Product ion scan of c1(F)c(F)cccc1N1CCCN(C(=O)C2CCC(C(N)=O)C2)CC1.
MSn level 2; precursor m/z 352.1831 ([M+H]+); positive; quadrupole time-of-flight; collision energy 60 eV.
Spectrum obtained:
67.055 , 53 C5H7+ / 112.077 , 30 C6H10NO+ / 142.047 , 75 C7H6F2N+ / 156.063 , 100 C8H8F2N+ / 170.078 , 48 C9H10F2N+ / 185.090 , 23 C9H11F2N2+ / 211.069 , 19 C10H9F2N2O+ / 213.121 , 28 C11H15F2N2+
CCS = 178.4
